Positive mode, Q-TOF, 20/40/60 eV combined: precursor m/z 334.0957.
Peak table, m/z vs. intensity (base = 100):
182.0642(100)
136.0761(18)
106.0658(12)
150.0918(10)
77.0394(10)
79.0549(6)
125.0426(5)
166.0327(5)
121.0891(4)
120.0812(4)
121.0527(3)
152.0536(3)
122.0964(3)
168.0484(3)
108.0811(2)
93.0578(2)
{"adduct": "[M+H]+", "formula": "C12H14F3N5OS", "smiles": "COc1c(C)cnc(CSc2nnnn2CC(F)(F)F)c1C", "name": "4-methoxy-3,5-dimethyl-2-({[1-(2,2,2-trifluoroethyl)-1H-1,2,3,4-tetrazol-5-yl]sulfanyl}methyl)pyridine"}
